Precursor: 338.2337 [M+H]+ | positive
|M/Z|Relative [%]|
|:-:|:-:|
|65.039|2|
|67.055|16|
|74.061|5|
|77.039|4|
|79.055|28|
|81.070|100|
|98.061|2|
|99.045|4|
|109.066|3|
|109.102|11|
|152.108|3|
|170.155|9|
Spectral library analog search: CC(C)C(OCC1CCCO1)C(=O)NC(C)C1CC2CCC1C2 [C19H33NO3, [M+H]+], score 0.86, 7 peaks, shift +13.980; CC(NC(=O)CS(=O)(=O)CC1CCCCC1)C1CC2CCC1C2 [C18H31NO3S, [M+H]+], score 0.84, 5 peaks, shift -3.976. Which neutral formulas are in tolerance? C17H36FNS2 (-2.7 ppm), C19H31NO4 (+3.3 ppm), C17H28FN5O (-4.0 ppm), C19H32ClN3 (-6.1 ppm), C16H35NO4S (-6.7 ppm); 16 CHNOPSFCl formulas within 10 ppm. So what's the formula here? C19H31NO4. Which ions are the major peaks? 81.070 C6H9+, 79.055 C6H7+, 67.055 C5H7+. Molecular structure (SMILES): COC(=O)C1CCC(C(=O)N2CCOC3(CCCCCC3)C2)CC1. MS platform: Bruker timsTOF Pro 2. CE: 60 eV. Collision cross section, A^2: 182.9.
